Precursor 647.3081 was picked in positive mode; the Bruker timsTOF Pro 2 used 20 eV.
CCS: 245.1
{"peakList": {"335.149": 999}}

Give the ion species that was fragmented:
[2M+Na]+
So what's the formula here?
C17H20N4O2
Write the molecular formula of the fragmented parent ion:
C34H40N8NaO4+
